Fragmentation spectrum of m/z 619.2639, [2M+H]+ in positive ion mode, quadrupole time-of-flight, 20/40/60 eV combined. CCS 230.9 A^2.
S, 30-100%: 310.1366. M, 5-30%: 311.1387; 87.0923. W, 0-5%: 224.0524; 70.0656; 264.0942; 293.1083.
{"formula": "C15H17F2N3O2", "precursor_ion": "C30H35F4N6O4+", "smiles": "NC1CCN(C(=O)C2CCN(c3ccc(F)c(F)c3)C2=O)C1"}
